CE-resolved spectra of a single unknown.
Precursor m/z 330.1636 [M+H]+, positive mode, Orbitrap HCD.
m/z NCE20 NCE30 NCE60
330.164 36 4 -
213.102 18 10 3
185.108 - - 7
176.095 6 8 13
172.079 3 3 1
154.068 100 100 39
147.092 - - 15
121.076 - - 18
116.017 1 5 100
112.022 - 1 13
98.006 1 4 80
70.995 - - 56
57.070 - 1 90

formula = C18H23N3OS
smiles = CC(C)(C)c1nc(CNc2ccc3c(c2)CCCC(=O)N3)cs1
